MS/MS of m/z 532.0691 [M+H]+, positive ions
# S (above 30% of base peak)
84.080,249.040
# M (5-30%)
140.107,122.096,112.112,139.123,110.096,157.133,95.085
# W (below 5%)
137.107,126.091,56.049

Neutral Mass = 531.0631
Formula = C21H21F3IN3O2
Class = Benzoic acids and derivatives
Smiles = O=C(c1ccc(F)c(F)c1Nc1ccc(I)cc1F)N1CC(O)(C2CCCCN2)C1
Name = Cobimetinib
Instrument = Orbitrap ID-X
Collision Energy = NCE 30
